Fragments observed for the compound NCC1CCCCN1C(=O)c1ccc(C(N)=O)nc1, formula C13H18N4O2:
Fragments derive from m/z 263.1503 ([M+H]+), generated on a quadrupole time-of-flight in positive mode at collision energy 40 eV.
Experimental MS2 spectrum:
#1 (78.034 141) C5H4N+
#2 (79.054 192) C6H7+
#3 (81.070 314) C6H9+
#4 (84.081 80) C5H10N+
#5 (98.096 316) C6H12N+
#6 (121.040 516) C6H5N2O+
#7 (149.035 1000) C7H5N2O2+
#8 (246.124 268) C13H16N3O2+
CCS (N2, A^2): 167.5
